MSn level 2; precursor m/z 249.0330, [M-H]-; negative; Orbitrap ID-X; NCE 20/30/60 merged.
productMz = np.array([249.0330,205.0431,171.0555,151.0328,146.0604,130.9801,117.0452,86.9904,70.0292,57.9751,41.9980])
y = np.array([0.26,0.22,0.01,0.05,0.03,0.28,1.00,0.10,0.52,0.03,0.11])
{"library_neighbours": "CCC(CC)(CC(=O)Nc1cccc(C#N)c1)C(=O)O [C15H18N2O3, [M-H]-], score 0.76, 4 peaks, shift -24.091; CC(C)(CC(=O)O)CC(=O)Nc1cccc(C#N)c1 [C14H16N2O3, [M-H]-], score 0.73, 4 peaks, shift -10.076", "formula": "C11H10N2O3S", "precursor_ion": "C11H9N2O3S-", "fragments": "205.0431 C10H9N2OS-, 130.9801 C4H3O3S-, 117.0452 C7H5N2-, 86.9904 C3H3OS-, 41.9980 CNO-", "smiles": "O=C(O)CC1SC(Nc2ccccc2)=NC1=O"}
